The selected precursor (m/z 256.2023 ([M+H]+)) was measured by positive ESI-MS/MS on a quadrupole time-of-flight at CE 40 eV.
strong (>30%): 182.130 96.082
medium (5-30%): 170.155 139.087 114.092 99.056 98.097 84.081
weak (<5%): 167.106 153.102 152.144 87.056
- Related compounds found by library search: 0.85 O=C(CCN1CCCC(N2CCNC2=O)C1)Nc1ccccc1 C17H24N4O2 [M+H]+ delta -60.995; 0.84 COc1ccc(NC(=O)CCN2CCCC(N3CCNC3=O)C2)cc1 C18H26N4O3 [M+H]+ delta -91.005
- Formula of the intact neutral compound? C13H25N3O2
- Main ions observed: 182.130 C9H16N3O+; 96.082 C6H10N+; 84.081 C5H10N+
- Anything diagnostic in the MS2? 84.081 = tetrahydropyridinium (piperidine type)
- Which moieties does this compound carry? alcohol, tertiary amine, urea, piperidine
- Inferred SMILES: CC(C)(O)CCN1CCCC(N2CCNC2=O)C1
